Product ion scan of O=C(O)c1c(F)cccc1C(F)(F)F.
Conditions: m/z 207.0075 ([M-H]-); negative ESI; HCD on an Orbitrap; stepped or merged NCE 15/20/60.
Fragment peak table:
# Tall (over 30%)
143.0108 163.0174
# Medium (5 to 30%)
73.0079 92.9952 116.9953 123.0047
